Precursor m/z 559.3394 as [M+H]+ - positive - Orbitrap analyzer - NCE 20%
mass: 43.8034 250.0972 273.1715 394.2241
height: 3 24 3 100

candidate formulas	C32H42N6O3 (+0.5 ppm), C24H52ClFN6OS2 (+0.8 ppm), C21H45ClF2N10O3 (-2.1 ppm), C22H48FN6O7P (+2.7 ppm), C36H46O5 (-4.3 ppm); 106 CHNOPSFCl formulas within 5 ppm
formula	C32H42N6O3
fragments	394.2241 C22H28N5O2+; 250.0972 C15H12N3O+
smiles	Cc1ccc(CCCO)c(NCc2ccc3nc(NCCCN4CCOCC4)n(Cc4nc(C)ccc4O)c3c2)c1
